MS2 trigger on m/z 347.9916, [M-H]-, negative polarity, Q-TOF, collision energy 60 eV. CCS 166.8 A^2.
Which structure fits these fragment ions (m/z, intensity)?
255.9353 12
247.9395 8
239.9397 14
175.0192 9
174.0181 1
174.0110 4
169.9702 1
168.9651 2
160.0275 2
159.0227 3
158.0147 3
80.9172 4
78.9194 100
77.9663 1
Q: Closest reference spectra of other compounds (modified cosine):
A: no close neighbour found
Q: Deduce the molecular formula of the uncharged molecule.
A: C12H16BrNO4S
Q: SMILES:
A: Cc1cc(Br)ccc1S(=O)(=O)NC(C(=O)O)C(C)C
